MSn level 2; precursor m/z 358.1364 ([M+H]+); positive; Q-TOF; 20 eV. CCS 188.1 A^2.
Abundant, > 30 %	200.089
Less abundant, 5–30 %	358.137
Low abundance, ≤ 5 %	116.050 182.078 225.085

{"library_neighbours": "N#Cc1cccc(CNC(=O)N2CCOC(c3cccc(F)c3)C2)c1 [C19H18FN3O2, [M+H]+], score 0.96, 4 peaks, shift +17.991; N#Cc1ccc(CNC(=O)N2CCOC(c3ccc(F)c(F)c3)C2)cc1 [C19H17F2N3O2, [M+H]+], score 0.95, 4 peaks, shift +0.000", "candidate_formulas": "C13H25ClFN3O3S (+0.6 ppm), C19H17F2N3O2 (+0.7 ppm), C25H15N3 (+7.1 ppm), C17H16F5N3 (+7.5 ppm); 75 CHNOPSFCl formulas within 10 ppm", "formula": "C19H17F2N3O2", "fragments": "225.085 C11H11F2N2O+; 200.089 C10H12F2NO+; 182.078 C10H10F2N+", "rdbe": "12", "groups": "nitrile, urea, benzene ring, morpholine, aryl fluoride", "smiles": "N#Cc1cccc(CNC(=O)N2CCOC(c3ccc(F)c(F)c3)C2)c1"}
